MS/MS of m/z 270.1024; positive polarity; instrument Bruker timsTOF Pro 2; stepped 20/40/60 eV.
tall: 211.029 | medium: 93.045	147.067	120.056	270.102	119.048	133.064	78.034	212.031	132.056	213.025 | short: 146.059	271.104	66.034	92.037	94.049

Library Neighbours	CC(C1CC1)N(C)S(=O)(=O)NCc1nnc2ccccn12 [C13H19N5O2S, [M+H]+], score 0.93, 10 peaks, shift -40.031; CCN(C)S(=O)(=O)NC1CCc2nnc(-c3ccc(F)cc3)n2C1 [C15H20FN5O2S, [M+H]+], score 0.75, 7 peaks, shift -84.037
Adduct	[M+H]+
Formula	C10H15N5O2S
Precursor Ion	C10H16N5O2S+
Fragments	211.029 C7H7N4O2S+, 147.067 C7H7N4+, 120.056 C6H6N3+
Groups	sulfonamide, pyridine
Smiles	CCN(C)S(=O)(=O)NCc1nnc2ccccn12
Name	ethyl(methyl)[({[1,2,4]triazolo[4,3-a]pyridin-3-yl}methyl)sulfamoyl]amine
